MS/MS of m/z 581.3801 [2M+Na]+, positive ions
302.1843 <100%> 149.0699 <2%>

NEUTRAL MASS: 279.1947
FORMULA: C15H25N3O2
NAME: 1-(1-cyclohexylethyl)-3-[(3-ethyl-1,2-oxazol-5-yl)methyl]urea
SMILES: C(=O)(NCc1cc(CC)no1)NC(C)C1CCCCC1
INSTRUMENT: Bruker timsTOF Pro 2
COLLISION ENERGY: stepped 20/40/60 eV
CCS: 247.2
